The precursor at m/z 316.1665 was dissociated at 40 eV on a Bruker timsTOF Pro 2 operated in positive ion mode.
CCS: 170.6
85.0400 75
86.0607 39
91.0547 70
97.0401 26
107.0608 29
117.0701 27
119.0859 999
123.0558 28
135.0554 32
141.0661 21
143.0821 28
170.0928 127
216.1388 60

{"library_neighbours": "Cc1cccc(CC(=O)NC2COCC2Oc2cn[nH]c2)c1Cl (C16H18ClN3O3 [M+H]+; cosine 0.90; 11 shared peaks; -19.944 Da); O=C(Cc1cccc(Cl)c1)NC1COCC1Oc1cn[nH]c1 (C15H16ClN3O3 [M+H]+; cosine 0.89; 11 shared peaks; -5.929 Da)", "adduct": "[M+H]+", "neutral_mass": "315.1583", "formula": "C17H21N3O3", "smiles": "Cc1ccc(C)c(CC(=O)NC2COCC2Oc2cn[nH]c2)c1"}
